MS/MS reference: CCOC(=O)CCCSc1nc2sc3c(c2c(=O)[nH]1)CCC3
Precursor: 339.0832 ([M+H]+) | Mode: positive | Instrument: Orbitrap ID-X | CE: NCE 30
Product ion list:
43.0176:3[C2H3O+] 69.0330:8[C4H5O+] 87.0435:100[C4H7O2+] 115.0748:56[C6H11O2+] 293.0412:6[C13H13N2O2S2+] 339.0825:3[C15H19N2O3S2+]
